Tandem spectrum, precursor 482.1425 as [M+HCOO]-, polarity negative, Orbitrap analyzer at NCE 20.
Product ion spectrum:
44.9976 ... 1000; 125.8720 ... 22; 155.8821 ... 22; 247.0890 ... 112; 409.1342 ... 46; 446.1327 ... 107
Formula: C20H27N3O4S2
Precursor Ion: C21H28N3O6S2-
Groups: amide, sulfonamide, benzene ring, piperidine, thiazole
Smiles: Cc1cccc2sc(N(CC3CCCO3)C(=O)C3CCN(S(C)(=O)=O)CC3)nc12
